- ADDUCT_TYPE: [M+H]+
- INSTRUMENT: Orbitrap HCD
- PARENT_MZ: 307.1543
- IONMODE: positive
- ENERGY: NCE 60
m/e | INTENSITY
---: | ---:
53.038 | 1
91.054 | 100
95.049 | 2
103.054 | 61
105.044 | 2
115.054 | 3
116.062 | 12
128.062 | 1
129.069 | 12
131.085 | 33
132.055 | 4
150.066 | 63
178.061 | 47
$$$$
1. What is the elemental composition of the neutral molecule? C18H18N4O
2. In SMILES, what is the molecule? Cn1cnc2c(C(=O)NC3(c4ccccc4)CCC3)ccnc21
